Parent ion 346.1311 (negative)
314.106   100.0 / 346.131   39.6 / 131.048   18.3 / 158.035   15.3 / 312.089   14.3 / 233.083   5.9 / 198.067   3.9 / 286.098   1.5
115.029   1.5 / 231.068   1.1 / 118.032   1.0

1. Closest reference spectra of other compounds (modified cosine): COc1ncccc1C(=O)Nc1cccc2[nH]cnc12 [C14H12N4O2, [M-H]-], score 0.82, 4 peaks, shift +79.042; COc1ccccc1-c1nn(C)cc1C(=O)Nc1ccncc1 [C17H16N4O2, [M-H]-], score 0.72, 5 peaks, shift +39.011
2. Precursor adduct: [M-H]-
3. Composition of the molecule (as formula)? C19H17N5O2
4. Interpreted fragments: 314.106 C18H12N5O-; 312.089 C18H10N5O-; 198.067 C11H8N3O-; 158.035 C8H4N3O-
5. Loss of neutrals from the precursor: CH4O (methanol) to 314.106
6. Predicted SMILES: COc1ccccc1-c1nn(C)cc1C(=O)Nc1cccc2cn[nH]c12
7. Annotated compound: N-(1H-indazol-7-yl)-3-(2-methoxyphenyl)-1-methyl-1H-pyrazole-4-carboxamide
8. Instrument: Bruker timsTOF Pro 2
9. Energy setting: 20/40/60 eV combined
10. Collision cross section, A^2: 188.2
